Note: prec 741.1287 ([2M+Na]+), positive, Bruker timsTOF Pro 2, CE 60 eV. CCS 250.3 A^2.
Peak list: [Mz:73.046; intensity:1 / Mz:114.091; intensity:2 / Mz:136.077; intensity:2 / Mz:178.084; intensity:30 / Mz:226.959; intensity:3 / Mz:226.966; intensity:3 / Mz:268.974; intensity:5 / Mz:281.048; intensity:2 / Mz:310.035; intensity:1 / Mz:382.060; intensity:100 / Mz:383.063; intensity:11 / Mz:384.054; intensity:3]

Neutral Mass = 359.0691
Formula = C16H19Cl2NO4
Smiles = C(=O)(O)CCN(C(=O)Cc1c(Cl)cccc1Cl)C1CCOCC1
